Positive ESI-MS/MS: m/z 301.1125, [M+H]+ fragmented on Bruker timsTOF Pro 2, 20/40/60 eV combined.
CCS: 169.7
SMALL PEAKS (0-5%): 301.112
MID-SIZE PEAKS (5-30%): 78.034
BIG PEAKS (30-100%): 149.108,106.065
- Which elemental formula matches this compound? C15H16N4OS
- Write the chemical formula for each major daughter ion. 149.108 C9H13N2+, 106.065 C7H8N+, 78.034 C5H4N+
- Which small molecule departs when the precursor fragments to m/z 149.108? C6H4N2OS
- Rings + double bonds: 10
- Suggested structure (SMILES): CC(c1ccccn1)N(C)Cc1nnc(-c2cccs2)o1
